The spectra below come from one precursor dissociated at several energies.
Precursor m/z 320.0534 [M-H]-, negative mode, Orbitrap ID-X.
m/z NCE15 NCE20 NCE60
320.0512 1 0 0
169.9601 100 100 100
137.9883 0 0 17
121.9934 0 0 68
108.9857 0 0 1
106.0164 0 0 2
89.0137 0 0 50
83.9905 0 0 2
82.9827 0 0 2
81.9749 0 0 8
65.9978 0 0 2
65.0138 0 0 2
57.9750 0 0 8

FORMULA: C14H15N3O2S2
SMILES: [O-][S+](Cc1ncc(C)c(OC)c1C)c1nc2sccc2[nH]1
